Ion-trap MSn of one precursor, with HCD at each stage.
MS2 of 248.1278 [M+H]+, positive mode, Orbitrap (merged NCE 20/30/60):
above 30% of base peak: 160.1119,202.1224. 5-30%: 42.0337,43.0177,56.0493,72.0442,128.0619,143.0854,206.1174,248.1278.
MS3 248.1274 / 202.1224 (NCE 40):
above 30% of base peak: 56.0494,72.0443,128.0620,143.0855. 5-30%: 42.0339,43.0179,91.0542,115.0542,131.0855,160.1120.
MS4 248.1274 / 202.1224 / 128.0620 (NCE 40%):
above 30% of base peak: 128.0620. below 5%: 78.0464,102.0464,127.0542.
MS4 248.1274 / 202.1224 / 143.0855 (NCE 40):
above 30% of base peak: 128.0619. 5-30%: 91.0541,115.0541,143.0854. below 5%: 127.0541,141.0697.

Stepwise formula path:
C14H18NO3+, minus CH2O2 gives C13H16NO+, minus C3H8NO gives C10H8+
C14H18NO3+, minus CH2O2 gives C13H16NO+, minus C2H5NO gives C11H11+
1. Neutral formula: C14H17NO3
2. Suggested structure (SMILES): CC(=O)N1CCC(C(=O)O)(c2ccccc2)CC1
3. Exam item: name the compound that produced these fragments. 1-acetyl-4-phenylpiperidine-4-carboxylic acid
